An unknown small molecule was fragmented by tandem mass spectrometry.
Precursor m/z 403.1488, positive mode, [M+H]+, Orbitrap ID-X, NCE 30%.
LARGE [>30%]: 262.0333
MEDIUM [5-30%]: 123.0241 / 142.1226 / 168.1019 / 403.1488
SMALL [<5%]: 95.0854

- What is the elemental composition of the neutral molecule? C21H23FN2O3S
- Predicted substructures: amide, benzene ring, thiophene, aryl fluoride
- Molecular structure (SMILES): Cc1cc(NC(=O)c2cccc(F)c2)sc1C(=O)N1CC(C2CCOCC2)C1
